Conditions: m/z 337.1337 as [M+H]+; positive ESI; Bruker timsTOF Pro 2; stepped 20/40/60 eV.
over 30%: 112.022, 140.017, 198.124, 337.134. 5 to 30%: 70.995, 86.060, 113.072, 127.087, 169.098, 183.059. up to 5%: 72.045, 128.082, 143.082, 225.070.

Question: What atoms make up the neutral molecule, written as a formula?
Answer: C15H20N4O3S
Question: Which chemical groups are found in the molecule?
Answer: amide, morpholine, thiazole
Question: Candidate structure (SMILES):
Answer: Cc1nc(CC(=O)N2CCOC(c3nnc(C(C)C)o3)C2)cs1
